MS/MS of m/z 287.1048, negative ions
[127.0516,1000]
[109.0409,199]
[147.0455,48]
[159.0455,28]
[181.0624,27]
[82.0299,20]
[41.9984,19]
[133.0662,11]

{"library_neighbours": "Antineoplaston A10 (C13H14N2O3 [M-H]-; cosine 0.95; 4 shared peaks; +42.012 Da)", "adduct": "[M-H]-", "formula": "C15H16N2O4", "fragments": "147.0455 C9H7O2-; 127.0516 C5H7N2O2-; 109.0409 C5H5N2O-", "smiles": "c1ccc2c(c1)OCC(C(=O)NC1CCC(=O)NC1=O)C2", "instrument": "Orbitrap ID-X", "collision_energy": "NCE 30%"}
